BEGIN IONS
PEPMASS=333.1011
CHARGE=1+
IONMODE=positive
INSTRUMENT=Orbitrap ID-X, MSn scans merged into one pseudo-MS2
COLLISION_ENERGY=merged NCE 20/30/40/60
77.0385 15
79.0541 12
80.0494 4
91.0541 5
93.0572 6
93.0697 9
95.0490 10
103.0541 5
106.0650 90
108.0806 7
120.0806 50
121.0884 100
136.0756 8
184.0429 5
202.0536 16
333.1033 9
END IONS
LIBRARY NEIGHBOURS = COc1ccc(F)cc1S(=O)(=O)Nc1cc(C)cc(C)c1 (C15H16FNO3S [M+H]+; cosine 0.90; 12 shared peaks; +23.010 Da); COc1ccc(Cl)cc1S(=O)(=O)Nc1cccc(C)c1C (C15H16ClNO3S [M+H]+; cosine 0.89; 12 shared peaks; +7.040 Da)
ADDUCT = [M+H]+
CANDIDATE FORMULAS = C14H18ClFN2O4 (-0.3 ppm), C15H16N4O3S (-1.5 ppm), C9H15F3N4O6 (-1.6 ppm), C10H19F2N2O6P (-3.2 ppm), C16H17N2O4P (+3.7 ppm); 36 CHNOPSFCl formulas within 5 ppm
FORMULA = C15H16N4O3S
DIAGNOSTIC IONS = 77.0385 = phenyl
SMILES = Cc1ccc(NS(=O)(=O)c2cc3c(=O)n(C)ncn3c2)cc1C
NAME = N-(3,4-DIMETHYLPHENYL)-2-METHYL-1-OXO-1H,2H-PYRROLO[1,2-D][1,2,4]TRIAZINE-7-SULFONAMIDE
